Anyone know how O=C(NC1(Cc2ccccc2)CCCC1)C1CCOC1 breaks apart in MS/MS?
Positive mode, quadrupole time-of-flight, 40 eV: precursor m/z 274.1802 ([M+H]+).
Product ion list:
over 30%	91.0545 [C7H7+] 99.0443 [C5H7O2+]
5 to 30%	71.0495 [C4H7O+] 116.0711 [C5H10NO2+] 69.0340 [C4H5O+] 81.0698 [C6H9+] 117.0702 [C9H9+]
